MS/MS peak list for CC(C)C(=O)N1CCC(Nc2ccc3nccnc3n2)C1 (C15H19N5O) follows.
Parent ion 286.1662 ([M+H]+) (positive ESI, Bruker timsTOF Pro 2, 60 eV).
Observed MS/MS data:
Abundant [over 30%] | 130.0409 [C7H4N3+],171.0671 [C9H7N4+]
Less abundant [5 to 30%] | 103.0300,144.0563 [C8H6N3+],147.0673 [C7H7N4+],183.0675 [C10H7N4+],184.0744
Low abundance [up to 5%] | 182.0722 [C11H8N3+]
CCS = 161.7
